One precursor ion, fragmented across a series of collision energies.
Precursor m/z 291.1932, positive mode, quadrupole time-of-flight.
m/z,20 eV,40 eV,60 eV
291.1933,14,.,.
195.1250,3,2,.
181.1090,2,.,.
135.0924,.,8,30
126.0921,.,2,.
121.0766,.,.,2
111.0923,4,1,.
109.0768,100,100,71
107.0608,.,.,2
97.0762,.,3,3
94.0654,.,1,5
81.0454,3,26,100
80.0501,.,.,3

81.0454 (C4H5N2+) becomes the base peak at high energy, while 109.0768 (C6H9N2+) holds that role at low energy.
ADDUCT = [M+H]+
FRAGMENTS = 135.0924 C8H11N2+; 109.0768 C6H9N2+; 81.0454 C4H5N2+
FORMULA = C14H22N6O
SMILES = c1(C2CN(Cc3cncn3CC)CC2OC)cn(C)nn1
NAME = 4-[(3S,4S)-1-[(1-ethyl-1H-imidazol-5-yl)methyl]-4-methoxypyrrolidin-3-yl]-1-methyl-1H-1,2,3-triazole
